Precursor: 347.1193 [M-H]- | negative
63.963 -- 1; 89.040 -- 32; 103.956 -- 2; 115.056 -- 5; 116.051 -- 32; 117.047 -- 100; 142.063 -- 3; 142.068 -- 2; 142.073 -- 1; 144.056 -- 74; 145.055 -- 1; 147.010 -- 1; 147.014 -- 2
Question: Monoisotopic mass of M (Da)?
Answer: 348.1256
Question: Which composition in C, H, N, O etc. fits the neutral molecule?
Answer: C16H20N4O3S
Question: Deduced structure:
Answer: CC(C)S(=O)(=O)CC(=O)N1CC(n2cc(-c3ccccc3)nn2)C1
Question: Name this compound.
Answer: 1-[3-(4-phenyl-1H-1,2,3-triazol-1-yl)azetidin-1-yl]-2-(propane-2-sulfonyl)ethan-1-one
Question: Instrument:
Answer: Bruker timsTOF Pro 2
Question: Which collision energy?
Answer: 60 eV
Question: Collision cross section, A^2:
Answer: 183.2
